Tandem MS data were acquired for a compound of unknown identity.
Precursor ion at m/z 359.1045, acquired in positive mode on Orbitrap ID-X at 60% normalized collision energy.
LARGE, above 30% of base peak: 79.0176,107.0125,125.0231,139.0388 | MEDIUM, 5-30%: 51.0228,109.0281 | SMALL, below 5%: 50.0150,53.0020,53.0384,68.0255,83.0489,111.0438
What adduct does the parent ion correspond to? [M+H]+. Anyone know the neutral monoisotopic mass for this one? 358.0987. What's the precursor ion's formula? C18H19N2O4S+. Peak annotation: 139.0388 C7H7O3+; 125.0231 C6H5O3+; 107.0125 C6H3O2+. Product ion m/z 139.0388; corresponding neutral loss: C11H12N2OS. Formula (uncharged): C18H18N2O4S. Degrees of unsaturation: 11. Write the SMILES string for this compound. COC(=O)c1coc(Cn2cnc3sc4c(c3c2=O)CCC(C)C4)c1.
